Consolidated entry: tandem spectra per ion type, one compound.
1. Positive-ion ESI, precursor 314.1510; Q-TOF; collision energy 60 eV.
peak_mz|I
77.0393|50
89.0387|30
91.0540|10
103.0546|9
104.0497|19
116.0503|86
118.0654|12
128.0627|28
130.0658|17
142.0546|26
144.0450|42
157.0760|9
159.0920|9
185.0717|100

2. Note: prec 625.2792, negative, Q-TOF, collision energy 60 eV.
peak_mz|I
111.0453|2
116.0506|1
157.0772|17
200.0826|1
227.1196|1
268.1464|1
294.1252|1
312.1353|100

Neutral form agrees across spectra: 313.1437 from 314.1510 as [M+H]+, 313.1432 from 625.2792 as [2M-H]-.
Chemical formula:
C17H19N3O3
Fragment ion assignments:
from the [M+H]+ precursor, 185.0717 C11H9N2O+, 159.0920 C10H11N2+, 157.0760 C10H9N2+, 142.0546 C9H6N2+, 77.0393 C6H5+
Please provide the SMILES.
Cc1nn(-c2ccccc2)cc1C(=O)NC1CCC(C(=O)O)C1
